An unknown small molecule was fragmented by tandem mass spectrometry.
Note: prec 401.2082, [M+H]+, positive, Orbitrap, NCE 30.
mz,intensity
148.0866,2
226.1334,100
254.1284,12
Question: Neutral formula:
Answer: C23H24N6O
Question: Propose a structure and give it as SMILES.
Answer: Cc1cc(C)nc(NC(Cc2ccccc2)C(=O)NCc2nc3ccccc3[nH]2)n1
